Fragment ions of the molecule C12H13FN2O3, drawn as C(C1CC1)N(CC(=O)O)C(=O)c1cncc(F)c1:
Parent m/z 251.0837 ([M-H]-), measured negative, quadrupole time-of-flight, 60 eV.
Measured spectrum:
strong (>30%): 76.0204 96.0262
weak (<5%): 170.0411
CCS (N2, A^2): 156.4
